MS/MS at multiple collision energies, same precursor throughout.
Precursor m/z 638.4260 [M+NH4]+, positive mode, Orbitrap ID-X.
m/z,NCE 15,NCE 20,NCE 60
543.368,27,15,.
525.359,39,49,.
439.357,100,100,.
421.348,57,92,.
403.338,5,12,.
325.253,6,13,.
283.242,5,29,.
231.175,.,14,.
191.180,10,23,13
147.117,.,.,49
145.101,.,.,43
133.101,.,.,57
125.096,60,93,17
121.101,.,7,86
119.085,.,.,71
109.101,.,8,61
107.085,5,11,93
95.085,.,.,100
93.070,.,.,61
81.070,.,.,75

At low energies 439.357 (C30H47O2+) dominates the spectrum; 95.085 (C7H11+) does so at high energies.
{"fragments": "543.368 C33H51O6+; 525.359 C33H49O5+; 439.357 C30H47O2+; 421.348 C30H45O+; 325.253 C23H33O+; 283.242 C21H31+; 231.175 C16H23O+; 191.180 C14H23+", "formula": "C35H56O9", "smiles": "C=C(C)C(O)CCC(C)(O)C1(O)CCC2(C)C1C(OC(C)=O)CC1C3(C)CCC(OC(=O)CC(=O)O)C(C)(C)C3CCC12C", "reported_from": "Betula pendula"}
